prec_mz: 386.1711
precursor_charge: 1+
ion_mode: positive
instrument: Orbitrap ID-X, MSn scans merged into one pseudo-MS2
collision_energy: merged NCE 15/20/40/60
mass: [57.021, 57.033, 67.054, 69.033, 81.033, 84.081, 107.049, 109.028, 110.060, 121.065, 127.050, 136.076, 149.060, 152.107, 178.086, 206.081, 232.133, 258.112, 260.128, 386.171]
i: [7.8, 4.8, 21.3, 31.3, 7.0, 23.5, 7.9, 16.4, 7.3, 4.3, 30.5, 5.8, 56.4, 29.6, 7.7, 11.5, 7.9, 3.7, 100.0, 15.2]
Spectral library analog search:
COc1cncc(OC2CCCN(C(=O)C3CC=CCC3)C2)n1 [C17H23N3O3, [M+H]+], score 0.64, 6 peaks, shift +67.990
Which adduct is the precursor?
[M+H]+
What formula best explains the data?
C20H23N3O5
Diagnostic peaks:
84.081 = tetrahydropyridinium (piperidine type)
2D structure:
COc1cnc(OC2CCN(C(=O)C3Oc4ccccc4OC3C)CC2)nc1
